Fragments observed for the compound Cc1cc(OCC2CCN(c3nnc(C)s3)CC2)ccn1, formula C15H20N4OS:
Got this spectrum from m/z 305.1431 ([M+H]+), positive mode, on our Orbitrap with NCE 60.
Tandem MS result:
196.0900 (100, C9H14N3S+), 128.0273 (71, C4H6N3S+), 99.0007 (38, C3H3N2S+), 69.0695 (12, C5H9+), 142.0430 (9, C5H8N3S+), 110.0596 (8, C6H8NO+), 168.0587 (8, C7H10N3S+), 81.0695 (7, C6H9+), 116.0273 (6, C3H6N3S+), 79.0538 (4, C6H7+), 154.0430 (3, C6H8N3S+), 97.0882 (3, C6H11N+), 69.0443 (3), 71.9899 (3), 98.0960 (2, C6H12N+), 57.9743 (2)
